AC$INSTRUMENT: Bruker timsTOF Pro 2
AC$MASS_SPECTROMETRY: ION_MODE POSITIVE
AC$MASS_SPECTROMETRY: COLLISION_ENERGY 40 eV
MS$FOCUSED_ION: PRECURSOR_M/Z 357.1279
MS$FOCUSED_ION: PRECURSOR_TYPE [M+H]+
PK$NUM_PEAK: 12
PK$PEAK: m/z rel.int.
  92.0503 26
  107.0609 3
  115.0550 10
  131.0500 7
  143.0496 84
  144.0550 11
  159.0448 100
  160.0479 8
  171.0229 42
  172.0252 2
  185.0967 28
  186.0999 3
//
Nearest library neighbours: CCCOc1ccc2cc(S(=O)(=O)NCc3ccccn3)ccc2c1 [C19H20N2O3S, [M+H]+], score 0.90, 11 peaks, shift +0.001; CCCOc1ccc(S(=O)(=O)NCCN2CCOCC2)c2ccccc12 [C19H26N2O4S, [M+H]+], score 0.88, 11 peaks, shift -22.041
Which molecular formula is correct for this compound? C19H20N2O3S
What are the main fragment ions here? 185.0967 C13H13O+; 143.0496 C10H7O+; 115.0550 C9H7+; 92.0503 C6H6N+
Which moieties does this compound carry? sulfonamide, benzene ring, pyridine
Translate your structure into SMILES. CCCOc1ccc(S(=O)(=O)NCc2ccccn2)c2ccccc12
